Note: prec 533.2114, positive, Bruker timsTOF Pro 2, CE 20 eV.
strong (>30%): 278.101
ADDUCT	[2M+Na]+
FORMULA	C12H17NO5
FRAGMENTS	278.101 C12H17NNaO5+
RDBE	5
